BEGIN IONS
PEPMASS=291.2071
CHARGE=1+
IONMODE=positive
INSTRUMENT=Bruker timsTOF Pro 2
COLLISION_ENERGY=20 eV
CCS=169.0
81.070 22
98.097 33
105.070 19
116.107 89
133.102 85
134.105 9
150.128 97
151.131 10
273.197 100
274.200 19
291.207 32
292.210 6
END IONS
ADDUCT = [M+H]+
CANDIDATE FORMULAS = C17H26N2O2 (+1.4 ppm), C10H23FN8O (+6.7 ppm), C15H25F3N2 (+9.8 ppm); 8 CHNOPSFCl formulas within 10 ppm
FORMULA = C17H26N2O2
NEUTRAL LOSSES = H2O (water) to 273.197
NAME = 3-[(3-hydroxycyclopentyl)methyl]-1-[2-(3-methylphenyl)propyl]urea
SMILES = Cc1cccc(C(C)CNC(=O)NCC2CCC(O)C2)c1
